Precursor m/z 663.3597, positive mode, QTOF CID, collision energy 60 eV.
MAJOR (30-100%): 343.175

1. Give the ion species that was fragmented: [2M+Na]+
2. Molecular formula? C16H24N4O3
3. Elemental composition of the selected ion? C32H48N8NaO6+
